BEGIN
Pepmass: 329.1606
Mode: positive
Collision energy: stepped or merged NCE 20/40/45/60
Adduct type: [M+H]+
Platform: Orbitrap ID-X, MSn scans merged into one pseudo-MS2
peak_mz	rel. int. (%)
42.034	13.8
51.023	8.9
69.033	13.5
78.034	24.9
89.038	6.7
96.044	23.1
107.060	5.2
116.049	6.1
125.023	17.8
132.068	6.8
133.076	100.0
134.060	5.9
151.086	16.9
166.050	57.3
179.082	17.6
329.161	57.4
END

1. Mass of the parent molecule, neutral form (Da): 328.1535
2. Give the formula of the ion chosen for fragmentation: C17H21N4O3+
3. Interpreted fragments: 166.050 C8H8NO3+; 133.076 C8H9N2+; 78.034 C5H4N+
4. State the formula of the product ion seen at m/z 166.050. C8H8NO3+
5. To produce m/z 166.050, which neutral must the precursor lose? C9H13N3
6. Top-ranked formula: C17H20N4O3
7. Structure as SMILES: COc1cc(=O)n(C)cc1C(=O)N(C)C1CN(c2ccccn2)C1
